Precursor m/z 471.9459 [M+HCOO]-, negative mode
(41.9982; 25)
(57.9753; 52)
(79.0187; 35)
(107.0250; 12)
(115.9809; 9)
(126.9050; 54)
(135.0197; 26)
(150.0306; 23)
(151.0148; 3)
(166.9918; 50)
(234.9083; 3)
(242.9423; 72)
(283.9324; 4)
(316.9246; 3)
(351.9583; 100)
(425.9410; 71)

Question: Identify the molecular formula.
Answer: C14H10IN3O3S
Question: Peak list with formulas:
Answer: 425.9410 C14H9IN3O3S-; 126.9050 I-; 57.9753 CNS-
Question: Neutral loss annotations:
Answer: CH2O2 (formic acid from the adduct) to 425.9410
Question: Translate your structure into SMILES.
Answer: C(Sc1nnc(-c2ccco2)o1)C(=O)Nc1ccc(I)cc1
Question: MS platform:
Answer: Orbitrap ID-X, MSn scans merged into one pseudo-MS2
Question: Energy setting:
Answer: NCE 15/20/40/60 merged
